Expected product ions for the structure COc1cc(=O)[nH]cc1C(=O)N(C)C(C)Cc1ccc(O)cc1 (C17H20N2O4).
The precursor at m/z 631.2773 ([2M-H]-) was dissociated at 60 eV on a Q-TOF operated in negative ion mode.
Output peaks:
315.136 100
124.040 40
181.062 38
94.030 37
167.046 11
136.004 8
207.078 5
164.108 5
Collision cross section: 246.5
